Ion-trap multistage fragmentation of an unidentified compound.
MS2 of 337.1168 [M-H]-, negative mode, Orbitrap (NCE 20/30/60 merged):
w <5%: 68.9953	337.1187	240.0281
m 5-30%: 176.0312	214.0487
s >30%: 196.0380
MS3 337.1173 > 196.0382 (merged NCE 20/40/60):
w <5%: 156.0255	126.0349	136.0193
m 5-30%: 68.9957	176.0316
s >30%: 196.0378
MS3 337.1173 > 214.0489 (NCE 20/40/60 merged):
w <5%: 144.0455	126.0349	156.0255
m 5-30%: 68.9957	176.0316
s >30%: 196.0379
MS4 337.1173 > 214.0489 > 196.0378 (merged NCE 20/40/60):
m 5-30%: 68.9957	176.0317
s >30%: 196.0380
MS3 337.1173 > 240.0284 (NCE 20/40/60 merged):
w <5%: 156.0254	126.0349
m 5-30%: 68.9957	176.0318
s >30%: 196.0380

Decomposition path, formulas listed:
C17H16F3N2O2- -(C7H11NO2)-> C10H5F3N-
- Assigned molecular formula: C17H17F3N2O2
- Connectivity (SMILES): c1cccc2c(C(F)(F)F)c(C(=O)NCC3CCCOC3)cnc12
